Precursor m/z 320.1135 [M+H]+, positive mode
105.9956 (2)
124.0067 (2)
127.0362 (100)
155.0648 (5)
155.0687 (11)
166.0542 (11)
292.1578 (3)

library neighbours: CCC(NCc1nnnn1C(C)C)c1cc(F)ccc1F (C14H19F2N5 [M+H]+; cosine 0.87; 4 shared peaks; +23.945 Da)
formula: C14H19F2NO3S
rdbe: 5
smiles: CCC(NC(=O)CS(=O)(=O)C(C)C)c1cc(F)ccc1F
name: N-[1-(2,5-difluorophenyl)propyl]-2-(propane-2-sulfonyl)acetamide
instrument: Bruker timsTOF Pro 2
collision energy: 20/40/60 eV combined
ccs: 176.2
